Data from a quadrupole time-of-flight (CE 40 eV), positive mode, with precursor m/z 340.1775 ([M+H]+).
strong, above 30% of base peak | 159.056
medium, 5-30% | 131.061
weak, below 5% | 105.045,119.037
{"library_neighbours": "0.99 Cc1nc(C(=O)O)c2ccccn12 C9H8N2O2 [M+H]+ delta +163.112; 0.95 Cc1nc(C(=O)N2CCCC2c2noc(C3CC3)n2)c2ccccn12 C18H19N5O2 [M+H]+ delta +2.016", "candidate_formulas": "C10H23ClFN9O (+1.2 ppm), C18H21N5O2 (+2.1 ppm), C13H22ClN9 (+4.6 ppm); 33 CHNOPSFCl formulas within 10 ppm", "formula": "C18H21N5O2", "smiles": "Cc1nc(C(=O)N2CCCC2c2noc(C(C)C)n2)c2ccccn12"}
